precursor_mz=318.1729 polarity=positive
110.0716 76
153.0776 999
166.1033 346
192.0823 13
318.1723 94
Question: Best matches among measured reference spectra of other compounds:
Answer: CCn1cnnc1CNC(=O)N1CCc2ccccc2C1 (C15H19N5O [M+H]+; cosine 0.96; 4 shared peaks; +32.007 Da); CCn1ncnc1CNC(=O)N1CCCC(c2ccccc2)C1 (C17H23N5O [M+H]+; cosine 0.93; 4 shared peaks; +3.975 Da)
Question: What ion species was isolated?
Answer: [M+H]+
Question: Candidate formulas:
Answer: C16H20FN5O (+1.4 ppm), C13H21F2N5O2 (-2.2 ppm), C15H25ClFN3O (-4.4 ppm), C15H24FNO5 (+5.6 ppm); 25 CHNOPSFCl formulas within 10 ppm
Question: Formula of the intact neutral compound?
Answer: C16H20FN5O
Question: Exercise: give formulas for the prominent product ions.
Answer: 166.1033 C10H13FN+; 153.0776 C6H9N4O+; 110.0716 C5H8N3+
Question: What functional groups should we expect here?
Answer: urea; benzene ring; pyrrolidine; aryl fluoride
Question: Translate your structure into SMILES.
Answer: CC(NC(=O)N1CCC(c2cccc(F)c2)C1)c1nncn1C
Question: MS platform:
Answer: Bruker timsTOF Pro 2
Question: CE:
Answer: 20 eV
Question: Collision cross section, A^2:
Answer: 178.8
